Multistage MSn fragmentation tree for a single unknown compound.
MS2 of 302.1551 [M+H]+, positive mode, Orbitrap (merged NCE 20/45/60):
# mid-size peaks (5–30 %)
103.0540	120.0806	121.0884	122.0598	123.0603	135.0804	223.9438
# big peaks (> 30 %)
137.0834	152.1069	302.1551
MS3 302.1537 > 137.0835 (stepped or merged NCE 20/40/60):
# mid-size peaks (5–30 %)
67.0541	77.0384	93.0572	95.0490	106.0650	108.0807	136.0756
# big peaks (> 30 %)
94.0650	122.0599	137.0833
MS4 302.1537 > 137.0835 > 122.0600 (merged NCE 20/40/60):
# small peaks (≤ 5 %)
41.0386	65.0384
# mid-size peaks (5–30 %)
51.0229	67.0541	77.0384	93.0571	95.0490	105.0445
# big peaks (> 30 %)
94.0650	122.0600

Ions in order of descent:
C18H21FNO2+ -(C10H10FO)-> C8H11NO+ -(CH3)-> C7H8NO+
FORMULA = C18H20FNO2
SMILES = COc1c(C)cc(NC(=O)CCc2ccccc2F)cc1C
NAME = 3-(2-fluorophenyl)-N-(4-methoxy-3,5-dimethylphenyl)propanamide
